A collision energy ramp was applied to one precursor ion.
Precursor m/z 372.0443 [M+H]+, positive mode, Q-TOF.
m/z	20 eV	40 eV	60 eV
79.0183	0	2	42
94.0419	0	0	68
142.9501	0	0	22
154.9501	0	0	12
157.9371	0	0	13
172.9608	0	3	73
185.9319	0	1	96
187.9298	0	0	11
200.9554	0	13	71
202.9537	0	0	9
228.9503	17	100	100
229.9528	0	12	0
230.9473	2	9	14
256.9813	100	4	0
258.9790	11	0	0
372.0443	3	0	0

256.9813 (C10H10BrO3+) rules the low-energy spectrum, and 228.9503 (C8H6BrO3+) rules the high-energy one.
1. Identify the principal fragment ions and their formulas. 256.9813 C10H10BrO3+, 228.9503 C8H6BrO3+, 200.9554 C7H6BrO2+, 172.9608 C6H6BrO+, 154.9501 C6H4Br+, 79.0183 C5H3O+
2. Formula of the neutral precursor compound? C15H18BrNO5
3. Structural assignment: CCOc1c(Br)cc(C(=O)N2CCCC2C(=O)O)cc1OC
4. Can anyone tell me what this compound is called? (2R)-1-(3-bromo-4-ethoxy-5-methoxybenzoyl)pyrrolidine-2-carboxylic acid
